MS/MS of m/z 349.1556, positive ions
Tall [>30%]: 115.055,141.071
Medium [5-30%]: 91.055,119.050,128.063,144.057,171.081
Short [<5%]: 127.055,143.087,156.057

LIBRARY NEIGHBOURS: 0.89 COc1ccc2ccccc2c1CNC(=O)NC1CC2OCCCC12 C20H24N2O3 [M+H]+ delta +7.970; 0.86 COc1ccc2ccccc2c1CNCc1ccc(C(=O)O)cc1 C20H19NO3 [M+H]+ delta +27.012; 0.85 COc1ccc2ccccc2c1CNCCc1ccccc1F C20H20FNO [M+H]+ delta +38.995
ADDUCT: [M+H]+
FORMULA: C21H20N2O3
DIAGNOSTIC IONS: 91.055 = benzyl/tropylium
SMILES: COc1ccc2ccccc2c1CNC(=O)NC1COc2ccccc21
INSTRUMENT: Bruker timsTOF Pro 2
COLLISION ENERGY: 60 eV
CCS: 175.1
